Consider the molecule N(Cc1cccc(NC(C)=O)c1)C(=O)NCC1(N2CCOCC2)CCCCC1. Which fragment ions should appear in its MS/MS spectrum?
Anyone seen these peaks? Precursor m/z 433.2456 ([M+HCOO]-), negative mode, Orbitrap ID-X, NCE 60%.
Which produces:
(44.9977 100),
(121.0765 32),
(147.0557 18),
(163.0870 61),
(189.0661 19)
